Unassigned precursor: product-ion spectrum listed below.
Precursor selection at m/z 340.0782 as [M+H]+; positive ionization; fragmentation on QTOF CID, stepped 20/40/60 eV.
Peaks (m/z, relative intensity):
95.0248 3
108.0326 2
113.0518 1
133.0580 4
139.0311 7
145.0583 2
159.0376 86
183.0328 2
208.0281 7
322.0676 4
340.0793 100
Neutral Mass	339.0698
Neutral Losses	H2O (water) to 322.0676
Formula	C14H12ClF2N5O
Smiles	Cn1c(NC(=O)c2ccn(CC(F)F)n2)nc2cccc(Cl)c21
